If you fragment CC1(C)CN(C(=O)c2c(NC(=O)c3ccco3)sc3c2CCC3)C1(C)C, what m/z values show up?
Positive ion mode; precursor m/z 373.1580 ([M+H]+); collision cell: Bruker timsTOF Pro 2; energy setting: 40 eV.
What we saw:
- HIGH (>30%): 260.0385
- MID (5-30%): 95.0136 192.0123 262.0365
- LOW (<5%): 232.0431
CCS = 189.7
